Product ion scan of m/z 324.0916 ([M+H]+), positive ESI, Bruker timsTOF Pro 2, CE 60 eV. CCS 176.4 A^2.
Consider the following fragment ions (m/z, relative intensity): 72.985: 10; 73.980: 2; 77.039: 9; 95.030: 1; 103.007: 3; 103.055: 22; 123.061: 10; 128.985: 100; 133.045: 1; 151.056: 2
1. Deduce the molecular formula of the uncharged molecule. C15H15ClFN3O2
2. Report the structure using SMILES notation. CCn1ncc(Cl)c1C(=O)NC1CCOc2ccc(F)cc21
